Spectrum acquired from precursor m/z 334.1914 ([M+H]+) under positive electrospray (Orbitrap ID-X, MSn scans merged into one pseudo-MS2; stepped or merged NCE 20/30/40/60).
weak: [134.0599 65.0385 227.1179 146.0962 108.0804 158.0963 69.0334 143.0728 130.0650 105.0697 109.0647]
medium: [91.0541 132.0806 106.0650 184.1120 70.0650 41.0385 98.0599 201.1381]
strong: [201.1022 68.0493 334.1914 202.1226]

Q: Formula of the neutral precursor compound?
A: C21H23N3O
Q: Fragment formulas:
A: 201.1022 C12H13N2O+; 184.1120 C13H14N+; 132.0806 C9H10N+; 106.0650 C7H8N+; 91.0541 C7H7+; 70.0650 C4H8N+; 68.0493 C4H6N+; 41.0385 C3H5+
Q: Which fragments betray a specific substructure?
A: 91.0541 = benzyl/tropylium
Q: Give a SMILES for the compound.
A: Cc1ccccc1NC(=O)NCC#CCN1CCc2ccccc2C1
